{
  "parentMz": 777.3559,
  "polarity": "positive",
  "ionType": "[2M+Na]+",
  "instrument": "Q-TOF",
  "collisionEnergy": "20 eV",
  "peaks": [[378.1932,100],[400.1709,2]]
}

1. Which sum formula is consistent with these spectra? C21H23N5O2
